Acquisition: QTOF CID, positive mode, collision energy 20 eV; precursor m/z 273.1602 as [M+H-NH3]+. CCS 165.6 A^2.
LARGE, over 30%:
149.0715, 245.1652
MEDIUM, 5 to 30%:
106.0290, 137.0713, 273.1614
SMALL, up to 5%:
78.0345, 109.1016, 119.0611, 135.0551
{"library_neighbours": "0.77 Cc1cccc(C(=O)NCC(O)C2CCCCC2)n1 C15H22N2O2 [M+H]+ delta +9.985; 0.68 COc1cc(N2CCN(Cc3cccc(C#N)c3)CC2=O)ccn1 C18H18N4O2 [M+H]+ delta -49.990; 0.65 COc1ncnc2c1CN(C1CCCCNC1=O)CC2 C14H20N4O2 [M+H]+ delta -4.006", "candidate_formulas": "C9H23N9S (-0.8 ppm), C16H23N3O2 (+1.5 ppm), C14H22F3N3 (+10.0 ppm); 9 CHNOPSFCl formulas within 10 ppm", "formula": "C16H23N3O2", "precursor_ion": "C16H21N2O2+", "fragments": "245.1652 C15H21N2O+, 149.0715 C8H9N2O+, 137.0713 C7H9N2O+", "smiles": "NC(=O)CN(CCC1CCCCC1)C(=O)c1ccccn1", "name": "2-[N-(2-cyclohexylethyl)-1-(pyridin-2-yl)formamido]acetamide"}
